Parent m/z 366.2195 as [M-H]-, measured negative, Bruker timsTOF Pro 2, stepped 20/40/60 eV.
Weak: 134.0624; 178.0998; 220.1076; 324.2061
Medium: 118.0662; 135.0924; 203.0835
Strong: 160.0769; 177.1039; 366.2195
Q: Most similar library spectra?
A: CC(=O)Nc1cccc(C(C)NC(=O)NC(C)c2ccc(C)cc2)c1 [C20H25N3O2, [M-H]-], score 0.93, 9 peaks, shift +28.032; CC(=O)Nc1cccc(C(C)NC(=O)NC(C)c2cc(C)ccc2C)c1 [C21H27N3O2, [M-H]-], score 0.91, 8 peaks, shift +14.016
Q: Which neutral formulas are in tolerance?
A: C15H29N9S (+0.3 ppm), C22H29N3O2 (+2.2 ppm), C20H34NO3P (-2.3 ppm); 32 CHNOPSFCl formulas within 10 ppm
Q: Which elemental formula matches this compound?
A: C22H29N3O2
Q: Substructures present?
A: amide, urea, benzene ring
Q: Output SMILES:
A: c1cc(C(C)NC(=O)NC(C)c2cccc(NC(C)=O)c2)ccc1C(C)C
